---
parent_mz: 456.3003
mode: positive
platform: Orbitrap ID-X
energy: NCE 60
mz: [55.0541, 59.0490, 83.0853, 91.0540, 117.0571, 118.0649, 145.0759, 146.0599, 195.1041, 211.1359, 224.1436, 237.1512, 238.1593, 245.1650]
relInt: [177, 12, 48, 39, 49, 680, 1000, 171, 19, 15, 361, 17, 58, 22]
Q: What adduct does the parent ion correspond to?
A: [M+H]+
Q: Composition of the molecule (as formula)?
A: C30H37N3O
Q: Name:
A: (1R,2R)-2-PCCA
Q: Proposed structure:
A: CCCc1ccc(-c2ccc(N(CC(N)C(C)CC)C(=O)C3CC3c3ccccn3)cc2)cc1
